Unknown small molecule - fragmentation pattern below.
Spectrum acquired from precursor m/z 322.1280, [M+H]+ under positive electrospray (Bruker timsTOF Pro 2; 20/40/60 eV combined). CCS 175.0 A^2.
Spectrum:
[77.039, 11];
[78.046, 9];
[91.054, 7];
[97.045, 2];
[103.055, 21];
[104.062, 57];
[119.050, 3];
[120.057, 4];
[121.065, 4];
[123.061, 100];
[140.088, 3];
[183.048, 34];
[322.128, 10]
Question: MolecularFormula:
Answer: C17H20FNO2S
Question: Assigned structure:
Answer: Cc1ccc(CNC(CS(C)(=O)=O)c2ccccc2)cc1F
